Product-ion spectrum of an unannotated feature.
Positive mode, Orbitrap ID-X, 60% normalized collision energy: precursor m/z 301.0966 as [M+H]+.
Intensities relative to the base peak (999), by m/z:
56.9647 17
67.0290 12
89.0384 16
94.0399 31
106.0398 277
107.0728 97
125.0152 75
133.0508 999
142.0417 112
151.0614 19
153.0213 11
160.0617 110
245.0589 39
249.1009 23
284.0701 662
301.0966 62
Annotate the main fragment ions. 284.0701 C14H11ClN5+, 142.0417 C7H9ClN+, 133.0508 C6H5N4+
Molecular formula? C14H13ClN6
Structure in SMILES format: CNc1nc(Nc2ccc(C)c(Cl)c2)c2nccnc2n1
